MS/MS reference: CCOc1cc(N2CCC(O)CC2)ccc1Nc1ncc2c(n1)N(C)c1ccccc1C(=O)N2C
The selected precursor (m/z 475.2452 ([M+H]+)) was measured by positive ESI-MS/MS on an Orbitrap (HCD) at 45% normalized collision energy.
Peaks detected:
strong (>30%): 214.098 [C12H12N3O+] 475.247 [C26H31N6O3+] 417.206 [C23H25N6O2+] 446.208 [C24H26N6O3+] 221.141 [C13H19NO2+] 390.182 345.147 400.178 [C23H22N5O2+] 429.205 [C24H25N6O2+]
medium (5-30%): 445.211 [C25H27N5O3+] 411.193 [C24H23N6O+] 457.236 [C26H29N6O2+] 342.136 [C20H16N5O+] 430.208 403.190 [C22H23N6O2+] 388.167 202.123 [C13H16NO+] 220.134 [C13H18NO2+] 59.049 [C3H7O+] 174.092 [C11H12NO+]
